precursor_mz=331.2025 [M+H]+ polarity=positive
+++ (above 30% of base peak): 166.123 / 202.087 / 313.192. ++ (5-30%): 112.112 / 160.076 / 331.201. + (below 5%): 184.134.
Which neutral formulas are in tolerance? C16H27FN2O4 (-0.8 ppm), C19H26N2O3 (+2.7 ppm), C14H26F4N2O2 (+6.6 ppm), C16H30N2O3S (-7.5 ppm), C24H26O (-9.5 ppm); 25 CHNOPSFCl formulas within 10 ppm. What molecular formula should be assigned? C19H26N2O3. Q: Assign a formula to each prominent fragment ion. 313.192 C19H25N2O2+; 202.087 C12H12NO2+; 166.123 C10H16NO+. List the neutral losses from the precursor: H2O (water) to 313.192. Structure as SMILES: CC(C)(O)C1CCCN1C(=O)CCN1C(=O)CCc2ccccc21. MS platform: Bruker timsTOF Pro 2. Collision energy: 20 eV. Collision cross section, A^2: 179.4.
